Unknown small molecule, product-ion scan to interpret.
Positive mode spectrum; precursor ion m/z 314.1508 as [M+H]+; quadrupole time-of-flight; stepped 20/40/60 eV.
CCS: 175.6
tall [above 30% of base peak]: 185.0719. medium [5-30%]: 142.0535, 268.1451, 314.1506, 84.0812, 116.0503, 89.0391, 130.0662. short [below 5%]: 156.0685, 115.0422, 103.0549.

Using [M+H]+, the arithmetic 314.1508 - 1.0073 gives 313.1435 Da for M.
34 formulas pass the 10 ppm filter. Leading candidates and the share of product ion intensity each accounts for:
C8H21FN7O3P +2.5 ppm, 77%
C17H19N3O3 +2.8 ppm, 100%
C9H23N5O5S +4.9 ppm, 74%
C15H16FN7 -5.1 ppm, 100%
C10H16FN9O2 +7.7 ppm, 100%
Same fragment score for C17H19N3O3 and C15H16FN7; reported formula C17H19N3O3 (error +2.8 ppm, RDBE 10).
Assign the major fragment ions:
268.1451 C16H18N3O+, loss of formic acid (or H2O + CO) (CH2O2)
185.0719 C11H9N2O+, loss of C6H11NO2
142.0535 C9H6N2+, loss of C8H14NO3
84.0812 C5H10N+, loss of C12H10N2O3; tetrahydropyridinium (piperidine type)
Solution: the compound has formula C17H19N3O3 and SMILES Cc1cc(C(=O)N2CCCCC2C(=O)O)nn1-c1ccccc1.
